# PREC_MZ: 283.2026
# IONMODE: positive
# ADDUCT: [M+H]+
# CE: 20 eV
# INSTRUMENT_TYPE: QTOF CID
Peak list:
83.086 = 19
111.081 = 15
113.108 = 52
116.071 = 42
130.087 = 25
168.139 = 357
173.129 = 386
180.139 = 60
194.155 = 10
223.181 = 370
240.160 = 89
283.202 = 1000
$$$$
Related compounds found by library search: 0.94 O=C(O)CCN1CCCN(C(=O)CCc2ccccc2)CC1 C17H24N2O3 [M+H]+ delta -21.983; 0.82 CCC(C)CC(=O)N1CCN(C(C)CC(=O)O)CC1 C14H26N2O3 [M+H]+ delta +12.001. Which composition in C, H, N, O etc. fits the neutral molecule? C15H26N2O3. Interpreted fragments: 223.181 C13H23N2O+, 173.129 C8H17N2O2+, 168.139 C10H18NO+. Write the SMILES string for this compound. O=C(O)CCN1CCCN(C(=O)CC2CCCC2)CC1.
